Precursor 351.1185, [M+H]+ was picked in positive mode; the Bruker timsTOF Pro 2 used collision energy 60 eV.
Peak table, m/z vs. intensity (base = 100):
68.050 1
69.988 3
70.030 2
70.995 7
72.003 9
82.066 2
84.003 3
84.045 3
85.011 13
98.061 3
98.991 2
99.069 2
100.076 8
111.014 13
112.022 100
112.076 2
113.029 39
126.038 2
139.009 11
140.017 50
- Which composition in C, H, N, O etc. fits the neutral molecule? C17H19FN2O3S
- Which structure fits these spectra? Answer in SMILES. Cc1nc(COc2ccc(F)cc2)sc1C(=O)N1CCOC(C)C1
